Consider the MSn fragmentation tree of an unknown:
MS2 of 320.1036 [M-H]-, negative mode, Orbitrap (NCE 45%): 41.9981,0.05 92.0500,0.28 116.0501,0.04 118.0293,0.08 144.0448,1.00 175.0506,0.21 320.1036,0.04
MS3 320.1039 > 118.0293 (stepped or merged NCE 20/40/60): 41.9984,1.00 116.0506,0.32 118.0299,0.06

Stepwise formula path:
C18H14N3O3- -(C11H10N2O2)-> C7H4NO-
{"formula": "C18H15N3O3", "smiles": "CNC(=O)c1cccc(NC(=O)c2cc3ccccc3[nH]c2=O)c1"}
